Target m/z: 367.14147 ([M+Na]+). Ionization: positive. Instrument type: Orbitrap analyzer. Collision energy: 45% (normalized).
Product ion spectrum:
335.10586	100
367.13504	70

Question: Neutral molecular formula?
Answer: C22H20N2O2
Question: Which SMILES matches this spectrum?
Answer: Cc1ccccc1C(=O)Nc1cccc(NC(=O)Cc2ccccc2)c1
